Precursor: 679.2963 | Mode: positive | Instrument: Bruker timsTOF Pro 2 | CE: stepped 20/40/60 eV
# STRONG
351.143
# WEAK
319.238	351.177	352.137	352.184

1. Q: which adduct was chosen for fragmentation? [2M+Na]+
2. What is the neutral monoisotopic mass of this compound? 328.1535
3. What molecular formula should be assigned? C17H20N4O3
